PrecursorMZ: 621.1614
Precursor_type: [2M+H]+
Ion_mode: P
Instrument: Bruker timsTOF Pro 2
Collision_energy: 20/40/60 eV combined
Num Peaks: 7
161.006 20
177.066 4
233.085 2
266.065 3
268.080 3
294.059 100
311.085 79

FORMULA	C17H14N2O2S
FRAGMENTS	294.059 C17H12NO2S+, 266.065 C16H12NOS+, 177.066 C9H9N2O2+, 161.006 C9H5OS+
SMILES	Cc1ccc(C(N)=O)cc1NC(=O)c1csc2ccccc12
NAME	N-(5-carbamoyl-2-methylphenyl)-1-benzothiophene-3-carboxamide
